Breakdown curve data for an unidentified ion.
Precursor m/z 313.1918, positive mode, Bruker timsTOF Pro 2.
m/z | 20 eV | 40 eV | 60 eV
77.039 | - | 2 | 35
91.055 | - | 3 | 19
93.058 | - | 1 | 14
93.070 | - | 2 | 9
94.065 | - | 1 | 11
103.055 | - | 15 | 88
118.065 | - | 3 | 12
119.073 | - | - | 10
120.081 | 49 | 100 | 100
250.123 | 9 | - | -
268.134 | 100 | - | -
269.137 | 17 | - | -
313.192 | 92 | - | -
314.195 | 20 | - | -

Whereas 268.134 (C17H18NO2+) is the most intense fragment under gentle conditions, 120.081 (C8H10N+) prevails under harsh ones.
ADDUCT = [M+H]+
FRAGMENTS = 268.134 C17H18NO2+; 120.081 C8H10N+; 118.065 C8H8N+; 103.055 C8H7+; 94.065 C6H8N+; 93.058 C6H7N+; 91.055 C7H7+; 77.039 C6H5+
FORMULA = C19H24N2O2
SMILES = CN(C)CCc1ccc(NC(=O)C(CO)c2ccccc2)cc1
